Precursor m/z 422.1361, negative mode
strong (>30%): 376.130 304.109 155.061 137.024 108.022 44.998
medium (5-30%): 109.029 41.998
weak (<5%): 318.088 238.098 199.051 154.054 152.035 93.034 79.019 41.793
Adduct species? [M+HCOO]-. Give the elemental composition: C21H19N3O4. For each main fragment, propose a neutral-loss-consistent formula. 376.130 C21H18N3O4-, 304.109 C18H14N3O2-, 155.061 C10H7N2-, 137.024 C7H5O3-, 108.022 C6H4O2-. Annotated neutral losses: CH2O2 (formic acid from the adduct) to 376.130. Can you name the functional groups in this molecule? amide; benzene ring; pyridine. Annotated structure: CC(Oc1ccc2c(c1)OCO2)C(=O)NCc1cccnc1-c1ccncc1. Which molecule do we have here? N-([2,4'-bipyridin]-3-ylmethyl)-2-(benzo[d][1,3]dioxol-5-yloxy)propanamide. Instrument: Orbitrap ID-X, MSn scans merged into one pseudo-MS2. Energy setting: merged NCE 15/20/40/60.
